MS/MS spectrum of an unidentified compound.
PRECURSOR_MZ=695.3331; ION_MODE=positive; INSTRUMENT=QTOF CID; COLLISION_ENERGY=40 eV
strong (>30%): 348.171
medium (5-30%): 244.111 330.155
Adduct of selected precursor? [2M+H]+
What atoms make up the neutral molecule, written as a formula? C21H21N3O2
Elucidated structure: c1(CCNc2ccc(NC(=O)c3c[nH]c(=O)cc3C)cc2)ccccc1
